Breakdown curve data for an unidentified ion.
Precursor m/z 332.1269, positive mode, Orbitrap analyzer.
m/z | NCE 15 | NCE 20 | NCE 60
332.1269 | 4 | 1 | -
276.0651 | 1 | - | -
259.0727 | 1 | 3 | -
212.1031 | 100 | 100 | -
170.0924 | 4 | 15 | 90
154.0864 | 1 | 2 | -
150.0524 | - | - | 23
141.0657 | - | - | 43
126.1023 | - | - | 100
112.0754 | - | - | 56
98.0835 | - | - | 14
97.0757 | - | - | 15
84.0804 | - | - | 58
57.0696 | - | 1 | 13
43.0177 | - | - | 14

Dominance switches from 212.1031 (C9H14N3O3+) to 126.1023 (C6H12N3+) across the collision energy range.
1. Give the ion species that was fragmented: [M+H]+
2. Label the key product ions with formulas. 212.1031 C9H14N3O3+; 170.0924 C7H12N3O2+; 141.0657 C6H9N2O2+; 126.1023 C6H12N3+; 112.0754 C6H10NO+; 98.0835 C5H10N2+; 97.0757 C5H9N2+; 84.0804 C5H10N+
3. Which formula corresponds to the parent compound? C13H21N3O5S
4. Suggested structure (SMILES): CC(C)(C)S(=O)(=O)CC(=O)N1CCCC(c2n[nH]c(=O)o2)C1
